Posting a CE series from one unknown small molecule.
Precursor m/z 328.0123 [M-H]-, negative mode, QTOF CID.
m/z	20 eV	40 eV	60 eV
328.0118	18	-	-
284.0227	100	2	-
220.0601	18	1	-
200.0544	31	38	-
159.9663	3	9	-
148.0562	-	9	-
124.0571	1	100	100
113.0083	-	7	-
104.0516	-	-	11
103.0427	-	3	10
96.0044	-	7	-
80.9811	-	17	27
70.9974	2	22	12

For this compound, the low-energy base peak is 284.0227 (C12H11FNO2S2-) and the high-energy base peak is 124.0571 (C7H7FN-).
{"fragments": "284.0227 C12H11FNO2S2-; 124.0571 C7H7FN-; 103.0427 C7H5N-", "formula": "C13H12FNO4S2", "smiles": "Cc1ccc(NS(=O)(=O)c2cc(C)c(C(=O)O)s2)c(F)c1"}
